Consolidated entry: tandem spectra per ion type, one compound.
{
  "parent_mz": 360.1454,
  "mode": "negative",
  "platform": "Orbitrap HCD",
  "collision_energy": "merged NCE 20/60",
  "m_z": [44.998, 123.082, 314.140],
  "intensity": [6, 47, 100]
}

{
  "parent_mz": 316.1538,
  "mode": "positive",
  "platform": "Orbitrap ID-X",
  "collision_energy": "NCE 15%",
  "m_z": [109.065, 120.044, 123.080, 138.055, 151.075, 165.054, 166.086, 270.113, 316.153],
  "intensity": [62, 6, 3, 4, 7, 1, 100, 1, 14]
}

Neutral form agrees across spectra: 315.1472 from 360.1454 as [M+HCOO]-, 315.1465 from 316.1538 as [M+H]+.
Q: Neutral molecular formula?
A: C18H21NO4
Q: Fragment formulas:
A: from the [M+H]+ precursor, 166.086 C9H12NO2+; 151.075 C9H11O2+; 138.055 C7H8NO2+; 120.044 C7H6NO+; 109.065 C7H9O+
Q: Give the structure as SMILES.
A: CCOC(=O)c1ccc(NC(=O)CCc2ccc(CC)o2)cc1
